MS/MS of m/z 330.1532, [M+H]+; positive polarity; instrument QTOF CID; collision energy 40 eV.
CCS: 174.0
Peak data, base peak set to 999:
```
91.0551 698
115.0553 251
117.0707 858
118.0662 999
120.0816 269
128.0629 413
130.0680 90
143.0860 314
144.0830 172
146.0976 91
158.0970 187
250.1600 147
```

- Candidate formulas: C19H23NO2S (+3.0 ppm), C14H23F4NOS (+6.9 ppm), C16H19N5O3 (-8.7 ppm); 42 CHNOPSFCl formulas within 10 ppm
- Assigned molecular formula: C19H23NO2S
- Which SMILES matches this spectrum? CS(=O)(=O)Cc1ccccc1NCCC1CC1c1ccccc1
